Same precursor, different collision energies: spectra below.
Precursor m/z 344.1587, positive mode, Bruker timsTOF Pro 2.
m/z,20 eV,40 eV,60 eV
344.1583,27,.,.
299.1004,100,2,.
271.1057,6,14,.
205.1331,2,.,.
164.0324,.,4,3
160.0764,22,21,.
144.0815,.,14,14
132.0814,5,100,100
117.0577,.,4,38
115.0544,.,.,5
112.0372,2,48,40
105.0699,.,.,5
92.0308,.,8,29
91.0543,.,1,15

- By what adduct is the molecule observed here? [M+H]+
- What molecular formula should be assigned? C16H20F3N3O2
- Output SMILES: CN(C)C(=O)Cc1ccccc1NC1CCN(CC(F)(F)F)C1=O
- Any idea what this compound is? N,N-dimethyl-2-(2-{[2-oxo-1-(2,2,2-trifluoroethyl)pyrrolidin-3-yl]amino}phenyl)acetamide
